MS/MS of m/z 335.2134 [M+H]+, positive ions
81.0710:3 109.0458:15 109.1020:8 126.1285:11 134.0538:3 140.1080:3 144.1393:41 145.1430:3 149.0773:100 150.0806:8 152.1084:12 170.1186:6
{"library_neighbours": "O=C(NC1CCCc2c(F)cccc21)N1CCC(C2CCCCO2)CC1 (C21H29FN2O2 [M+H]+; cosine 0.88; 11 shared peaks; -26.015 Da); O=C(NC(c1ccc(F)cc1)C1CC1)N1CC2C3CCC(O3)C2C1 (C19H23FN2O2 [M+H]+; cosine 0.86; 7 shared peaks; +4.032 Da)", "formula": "C19H27FN2O2", "fragments": "170.1186 C9H16NO2+; 149.0773 C10H10F+; 144.1393 C8H18NO+; 140.1080 C8H14NO+; 126.1285 C8H16N+; 109.1020 C8H13+; 109.0458 C7H6F+", "diagnostic_ions": "109.0458 = fluorobenzyl", "groups": "alcohol; urea; benzene ring; aryl fluoride", "smiles": "O=C(NC1CCCc2ccc(F)cc21)N1CCCC(CCO)CC1", "instrument": "Bruker timsTOF Pro 2", "collision_energy": "40 eV", "ccs": "178.6"}
